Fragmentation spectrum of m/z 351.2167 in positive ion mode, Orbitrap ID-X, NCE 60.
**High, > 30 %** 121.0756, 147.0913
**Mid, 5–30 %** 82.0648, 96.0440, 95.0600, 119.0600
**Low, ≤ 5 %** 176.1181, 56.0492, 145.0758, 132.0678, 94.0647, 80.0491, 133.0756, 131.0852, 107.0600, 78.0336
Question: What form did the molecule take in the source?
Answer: [M+H]+
Question: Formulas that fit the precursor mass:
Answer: C21H34S2 (-2.2 ppm), C17H31FO6 (-3.0 ppm), C21H26N4O (-3.5 ppm); 15 CHNOPSFCl formulas within 5 ppm
Question: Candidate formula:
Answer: C21H26N4O
Question: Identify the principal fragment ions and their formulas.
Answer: 176.1181 C10H14N3+, 147.0913 C9H11N2+, 121.0756 C7H9N2+, 119.0600 C7H7N2+, 96.0440 C5H6NO+, 95.0600 C5H7N2+, 82.0648 C5H8N+, 56.0492 C3H6N+
Question: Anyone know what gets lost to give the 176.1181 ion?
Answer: C11H13NO
Question: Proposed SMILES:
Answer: O=C(CN1CCN(c2ccccn2)CC1)N1CC(Cc2ccccc2)C1
